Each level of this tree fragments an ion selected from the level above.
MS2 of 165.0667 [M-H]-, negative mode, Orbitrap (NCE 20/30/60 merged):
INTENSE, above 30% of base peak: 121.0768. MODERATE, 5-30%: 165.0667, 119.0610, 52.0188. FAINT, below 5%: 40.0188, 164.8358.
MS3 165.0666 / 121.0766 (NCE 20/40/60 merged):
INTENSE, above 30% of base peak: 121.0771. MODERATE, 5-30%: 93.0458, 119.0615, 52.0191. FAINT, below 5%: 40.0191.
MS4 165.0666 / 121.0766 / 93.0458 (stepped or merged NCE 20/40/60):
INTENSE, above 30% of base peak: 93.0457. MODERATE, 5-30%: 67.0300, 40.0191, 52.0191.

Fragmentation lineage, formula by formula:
C8H9N2O2-, minus CO2 gives C7H9N2-, minus C2H4 gives C5H5N2-
- Formula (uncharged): C8H10N2O2
- Suggested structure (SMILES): O=C(O)c1n[nH]c2c1CCCC2
- Exam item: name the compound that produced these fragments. 4,5,6,7-Tetrahydro-1H-indazole-3-carboxylic acid
